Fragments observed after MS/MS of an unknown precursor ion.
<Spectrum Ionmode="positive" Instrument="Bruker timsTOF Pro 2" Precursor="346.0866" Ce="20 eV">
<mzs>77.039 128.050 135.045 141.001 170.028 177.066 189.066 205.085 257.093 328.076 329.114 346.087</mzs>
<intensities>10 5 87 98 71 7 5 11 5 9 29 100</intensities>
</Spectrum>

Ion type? [M+H]+. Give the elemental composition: C16H15N3O4S. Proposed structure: COc1ccc(-c2nc(CNS(=O)(=O)c3ccccc3)no2)cc1. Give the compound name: N-{[5-(4-methoxyphenyl)-1,2,4-oxadiazol-3-yl]methyl}benzenesulfonamide.
